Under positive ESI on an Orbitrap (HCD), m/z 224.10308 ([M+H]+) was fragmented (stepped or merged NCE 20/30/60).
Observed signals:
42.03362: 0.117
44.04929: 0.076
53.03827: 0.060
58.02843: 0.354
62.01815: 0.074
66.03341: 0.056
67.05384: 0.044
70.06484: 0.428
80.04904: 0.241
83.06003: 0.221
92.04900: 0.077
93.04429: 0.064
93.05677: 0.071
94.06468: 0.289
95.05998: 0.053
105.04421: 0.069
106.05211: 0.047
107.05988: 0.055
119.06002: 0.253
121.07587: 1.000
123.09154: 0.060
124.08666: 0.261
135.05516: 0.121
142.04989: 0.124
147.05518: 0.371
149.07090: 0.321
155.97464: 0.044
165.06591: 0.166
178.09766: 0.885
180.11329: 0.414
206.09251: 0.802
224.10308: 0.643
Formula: C10H13N3O3
Smiles: O=C(O)C1CC(=O)N(C)C1c1cnn(C)c1
Name: 1-methyl-2-(1-methyl-1H-pyrazol-4-yl)-5-oxopyrrolidine-3-carboxylic acid
